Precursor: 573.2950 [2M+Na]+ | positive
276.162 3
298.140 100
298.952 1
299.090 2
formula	C16H21NO3
fragments	298.140 C16H21NNaO3+
instrument	Bruker timsTOF Pro 2
collision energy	stepped 20/40/60 eV
ccs	219.4
